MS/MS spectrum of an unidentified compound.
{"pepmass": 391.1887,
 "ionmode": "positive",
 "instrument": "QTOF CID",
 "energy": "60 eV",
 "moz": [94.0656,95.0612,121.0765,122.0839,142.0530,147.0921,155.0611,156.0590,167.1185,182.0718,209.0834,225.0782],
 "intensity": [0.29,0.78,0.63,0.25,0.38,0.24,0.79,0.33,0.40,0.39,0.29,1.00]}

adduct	[M+H]+
neutral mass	390.1804
precursor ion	C21H23N6O2+
fragments	225.0782 C12H9N4O+, 167.1185 C9H15N2O+, 155.0611 C10H7N2+, 121.0765 C7H9N2+, 95.0612 C5H7N2+
formula	C21H22N6O2
rdbe	14
groups	amide; nitrile; benzene ring; pyrazole
smiles	Cc1cc(NC(=O)C2CCCOC2c2ccnn2C)nn1-c1cccc(C#N)c1
